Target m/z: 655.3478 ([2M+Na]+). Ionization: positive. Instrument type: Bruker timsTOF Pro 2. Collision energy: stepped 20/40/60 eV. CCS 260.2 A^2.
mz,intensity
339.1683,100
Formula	C18H24N2O3
Precursor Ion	C36H48N4NaO6+
